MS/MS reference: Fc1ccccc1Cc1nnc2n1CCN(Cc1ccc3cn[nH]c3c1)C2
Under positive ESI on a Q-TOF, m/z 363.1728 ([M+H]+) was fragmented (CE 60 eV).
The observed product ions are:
strong (>30%): 131.0611 [C8H7N2+]
medium (5-30%): 77.0399 [C6H5+] 103.0553 104.0507 109.0457 [C7H6F+] 136.0569 190.0780 [C10H9FN3+] 204.0938 [C11H11FN3+] 231.1046 [C12H12FN4+]
weak (<5%): 108.0563 [C5H6N3+] 186.1035 [C11H12N3+] 191.0855
